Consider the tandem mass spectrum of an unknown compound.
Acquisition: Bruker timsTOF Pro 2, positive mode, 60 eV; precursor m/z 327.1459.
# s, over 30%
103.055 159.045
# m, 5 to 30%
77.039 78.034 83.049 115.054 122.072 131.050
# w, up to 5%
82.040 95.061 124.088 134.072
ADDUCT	[M+H]+
NEUTRAL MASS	326.1379
PRECURSOR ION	C17H19N4O3+
FRAGMENTS	159.045 C10H7O2+, 103.055 C8H7+, 77.039 C6H5+
DIAGNOSTIC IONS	77.039 = phenyl
FORMULA	C17H18N4O3
RDBE	11
GROUPS	amide; benzene ring; furan
SMILES	Cc1c(C(=O)NCC2CCOC2c2ncn[nH]2)oc2ccccc12
NAME	rac-3-methyl-N-{[(2R,3R)-2-(1H-1,2,4-triazol-5-yl)oxolan-3-yl]methyl}-1-benzofuran-2-carboxamide
